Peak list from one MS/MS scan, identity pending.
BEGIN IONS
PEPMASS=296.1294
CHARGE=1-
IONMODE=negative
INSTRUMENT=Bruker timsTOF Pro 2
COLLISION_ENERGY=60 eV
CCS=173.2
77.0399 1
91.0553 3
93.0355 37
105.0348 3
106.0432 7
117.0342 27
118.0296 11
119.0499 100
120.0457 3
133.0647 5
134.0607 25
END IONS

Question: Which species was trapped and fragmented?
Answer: [M-H]-
Question: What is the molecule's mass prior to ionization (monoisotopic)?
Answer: 297.1365
Question: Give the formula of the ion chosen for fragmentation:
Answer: C18H18NO3-
Question: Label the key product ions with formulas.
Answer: 119.0499 C8H7O-, 117.0342 C8H5O-, 93.0355 C6H5O-
Question: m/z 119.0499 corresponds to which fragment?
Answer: C8H7O-
Question: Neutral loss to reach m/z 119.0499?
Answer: C10H11NO2
Question: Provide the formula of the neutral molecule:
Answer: C18H19NO3
Question: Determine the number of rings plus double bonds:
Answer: 10
Question: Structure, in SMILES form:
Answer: CC(NC(=O)Cc1ccc(O)cc1)C1COc2ccccc21
Question: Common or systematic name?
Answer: N-[1-(2,3-dihydro-1-benzofuran-3-yl)ethyl]-2-(4-hydroxyphenyl)acetamide
